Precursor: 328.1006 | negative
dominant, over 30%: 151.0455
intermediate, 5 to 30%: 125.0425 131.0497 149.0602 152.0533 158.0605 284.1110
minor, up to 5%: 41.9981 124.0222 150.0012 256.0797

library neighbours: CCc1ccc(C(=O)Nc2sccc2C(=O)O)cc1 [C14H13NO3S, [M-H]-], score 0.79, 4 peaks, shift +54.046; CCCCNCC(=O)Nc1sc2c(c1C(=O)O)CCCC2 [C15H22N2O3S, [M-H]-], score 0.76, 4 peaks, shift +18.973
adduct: [M-H]-
neutral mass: 329.1086
formula: C18H19NO3S
fragments: 284.1110 C17H18NOS-, 256.0797 C15H14NOS-, 152.0533 C8H10NS-, 151.0455 C8H9NS-, 131.0497 C9H7O-, 125.0425 C7H9S-, 124.0222 C6H6NS-, 41.9981 CNO-
neutral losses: CO2 (carbon dioxide) to 284.1110
smiles: O=C(CCc1ccccc1)Nc1sc2c(c1C(=O)O)CCCC2
instrument: Orbitrap ID-X
collision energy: 60% (normalized)
